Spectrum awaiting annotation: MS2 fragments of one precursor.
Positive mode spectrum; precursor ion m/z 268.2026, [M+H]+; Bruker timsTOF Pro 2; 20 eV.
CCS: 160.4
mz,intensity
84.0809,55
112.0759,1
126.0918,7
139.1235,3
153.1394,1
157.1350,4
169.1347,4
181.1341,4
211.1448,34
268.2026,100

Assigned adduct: [M+H]+. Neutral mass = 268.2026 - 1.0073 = 267.1953 Da.
5 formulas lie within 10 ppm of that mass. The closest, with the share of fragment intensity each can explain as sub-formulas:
C7H25N9S -0.1 ppm, 49%
C14H25N3O2 +2.4 ppm, 93%
C7H22FN9O +8.2 ppm, 52%
Note: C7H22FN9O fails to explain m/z 139.1235, but C14H25N3O2 accounts for it as C8H15N2+.
Given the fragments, C14H25N3O2 is the most plausible formula (+2.4 ppm; RDBE 4).
Sub-formulas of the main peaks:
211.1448 C11H19N2O2+, loss of C3H7N
181.1341 C10H17N2O+, loss of C4H9NO
157.1350 C8H17N2O+, loss of C6H9NO
126.0918 C7H12NO+, loss of C7H14N2O
84.0809 C5H10N+, loss of C9H16N2O2; tetrahydropyridinium (piperidine type)
Observed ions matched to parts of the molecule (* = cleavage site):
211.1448 *CC(*)C(=O)N(C)C1CCCN(C(C)=O)C1
157.1350 *N(C)C1CCCN(C(C)=O)C1
126.0918 *C1CCCN(C(C)=O)C1
84.0809 *C1CCN1CC
Result: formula C14H25N3O2, SMILES CCN1CCC1C(=O)N(C)C1CCCN(C(C)=O)C1
